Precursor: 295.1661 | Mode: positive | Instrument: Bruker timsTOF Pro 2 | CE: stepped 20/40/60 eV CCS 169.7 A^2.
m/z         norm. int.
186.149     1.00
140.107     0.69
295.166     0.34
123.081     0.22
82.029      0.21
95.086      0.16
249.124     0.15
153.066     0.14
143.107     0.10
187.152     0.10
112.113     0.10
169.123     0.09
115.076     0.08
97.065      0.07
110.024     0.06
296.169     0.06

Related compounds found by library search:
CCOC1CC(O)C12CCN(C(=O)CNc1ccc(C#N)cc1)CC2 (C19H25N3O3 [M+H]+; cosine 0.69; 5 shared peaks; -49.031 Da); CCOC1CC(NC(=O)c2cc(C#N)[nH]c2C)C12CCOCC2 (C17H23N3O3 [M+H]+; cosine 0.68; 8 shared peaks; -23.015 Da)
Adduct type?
[M+H]+
Which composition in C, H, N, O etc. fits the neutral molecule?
C15H22N2O4
Elucidated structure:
C1(C)CCC(C(=O)OCC)C(C)N1C(=O)Cc1ccon1
